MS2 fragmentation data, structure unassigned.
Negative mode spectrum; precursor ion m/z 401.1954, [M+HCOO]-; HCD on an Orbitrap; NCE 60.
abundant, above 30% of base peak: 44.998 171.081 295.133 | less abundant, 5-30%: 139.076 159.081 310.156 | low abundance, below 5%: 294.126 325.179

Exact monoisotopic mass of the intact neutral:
356.1988
What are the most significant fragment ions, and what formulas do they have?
295.133 C19H19O3-; 171.081 C12H11O-; 159.081 C11H11O-
Fragment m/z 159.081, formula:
C11H11O-
To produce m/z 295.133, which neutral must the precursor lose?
C4H10O3
Predicted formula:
C22H28O4
Detected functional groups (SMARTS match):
ketone, alcohol, steroid-type tetracycle
Give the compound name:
vamorolone
Annotated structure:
CC1CC2C3CCC4=CC(=O)C=CC4(C)C3=CCC2(C)C1(O)C(=O)CO
